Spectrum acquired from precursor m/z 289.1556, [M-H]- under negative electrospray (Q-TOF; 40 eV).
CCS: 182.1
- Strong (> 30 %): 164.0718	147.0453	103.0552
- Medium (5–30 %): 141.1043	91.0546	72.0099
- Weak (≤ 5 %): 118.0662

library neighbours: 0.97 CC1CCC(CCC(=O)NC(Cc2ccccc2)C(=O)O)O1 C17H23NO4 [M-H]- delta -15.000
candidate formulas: C16H22N2O3 (-0.6 ppm), C10H23N6O2P (+3.0 ppm), C16H25ClF2 (+5.5 ppm), C15H27ClO3 (-6.9 ppm), C12H18N8O (+8.7 ppm); 15 CHNOPSFCl formulas within 10 ppm
formula: C16H22N2O3
smiles: CC1CCCN1CC(=O)NC(Cc1ccccc1)C(=O)O
